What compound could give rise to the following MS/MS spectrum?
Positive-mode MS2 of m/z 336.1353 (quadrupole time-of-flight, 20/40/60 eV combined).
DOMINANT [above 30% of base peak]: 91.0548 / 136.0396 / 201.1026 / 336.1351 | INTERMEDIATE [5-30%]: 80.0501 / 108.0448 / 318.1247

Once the [M+H]+ adduct is accounted for, M = 336.1353 - 1.0073 = 335.1280 Da.
For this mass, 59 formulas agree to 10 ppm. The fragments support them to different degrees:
C10H19FN7O3P +2.7 ppm, 100%
C19H17N3O3 +3.1 ppm, 97%
C9H15F2N9O3 +4.3 ppm, 97%
Rather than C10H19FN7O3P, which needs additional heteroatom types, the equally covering C19H17N3O3 is selected (+3.1 ppm, RDBE 13).
Assigned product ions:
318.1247 C19H16N3O2+, loss of water (H2O)
201.1026 C12H13N2O+, loss of C7H5NO2
136.0396 C7H6NO2+, loss of C12H12N2O
108.0448 C6H6NO+, loss of C13H12N2O2
91.0548 C7H7+, loss of C12H11N3O3; benzyl/tropylium
80.0501 C5H6N+, loss of C14H12N2O3
These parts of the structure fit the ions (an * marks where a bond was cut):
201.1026 *Nc1cccn(Cc2ccccc2)c1=O
136.0396 *C(=O)c1ccc(C)[nH]c1=O
108.0448 *c1ccc(C)[nH]c1=O
91.0548 *Cc1ccccc1
So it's c1(=O)c(NC(=O)c2ccc(C)[nH]c2=O)cccn1Cc1ccccc1, which fits C19H17N3O3.
